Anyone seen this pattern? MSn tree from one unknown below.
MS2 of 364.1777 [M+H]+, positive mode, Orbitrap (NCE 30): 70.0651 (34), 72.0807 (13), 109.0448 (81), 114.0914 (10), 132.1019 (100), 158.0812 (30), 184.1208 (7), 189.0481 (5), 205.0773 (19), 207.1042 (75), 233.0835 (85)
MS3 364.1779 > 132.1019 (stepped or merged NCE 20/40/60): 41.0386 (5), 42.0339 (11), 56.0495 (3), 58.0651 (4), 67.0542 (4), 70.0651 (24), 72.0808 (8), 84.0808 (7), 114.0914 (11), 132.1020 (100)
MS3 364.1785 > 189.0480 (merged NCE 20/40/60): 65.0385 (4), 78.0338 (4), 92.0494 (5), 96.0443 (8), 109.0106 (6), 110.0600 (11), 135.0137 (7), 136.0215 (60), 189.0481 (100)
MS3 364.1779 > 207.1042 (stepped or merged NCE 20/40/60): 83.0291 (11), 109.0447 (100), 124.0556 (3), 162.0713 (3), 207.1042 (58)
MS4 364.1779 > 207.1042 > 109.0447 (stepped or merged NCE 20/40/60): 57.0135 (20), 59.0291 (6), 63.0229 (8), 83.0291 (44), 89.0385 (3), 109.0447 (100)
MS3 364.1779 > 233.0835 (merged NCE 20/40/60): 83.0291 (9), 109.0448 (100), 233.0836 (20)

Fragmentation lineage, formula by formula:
C17H23FN5O3+ -(C11H9FN4O)-> C6H14NO2+
C17H23FN5O3+ -(C7H11NO3)-> C10H12FN4+ -(C3H6N4)-> C7H6F+
C17H23FN5O3+ -(C6H13NO2)-> C11H10FN4O+
FORMULA: C17H22FN5O3
SMILES: Cc1c(NC(=O)N2CC(C)OC(CO)C2)nnn1Cc1cccc(F)c1
